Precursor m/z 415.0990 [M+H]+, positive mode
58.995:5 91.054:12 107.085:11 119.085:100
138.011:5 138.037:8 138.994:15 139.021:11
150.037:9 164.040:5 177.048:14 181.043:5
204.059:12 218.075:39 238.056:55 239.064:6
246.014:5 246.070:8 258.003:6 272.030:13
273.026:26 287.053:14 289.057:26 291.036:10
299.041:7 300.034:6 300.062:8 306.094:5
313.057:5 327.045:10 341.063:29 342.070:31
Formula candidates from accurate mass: C20H19ClN4O2S (0.0 ppm), C13H18F4N6OS2 (-0.6 ppm), C15H16F2N6O4S (-1.1 ppm), C15H23ClO11 (-2.8 ppm), C11H23F4N4O2PS2 (-4.6 ppm); 132 CHNOPSFCl formulas within 5 ppm
Neutral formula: C20H19ClN4O2S
Product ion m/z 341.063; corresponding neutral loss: C3H6O2
Compound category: Organoheterocyclic compounds / Thienodiazepines
Connectivity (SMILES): COC(=O)CC1N=C(c2ccc(Cl)cc2)c2c(sc(C)c2C)-n2c(C)nnc21
MS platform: Orbitrap ID-X
Collision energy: NCE 60%
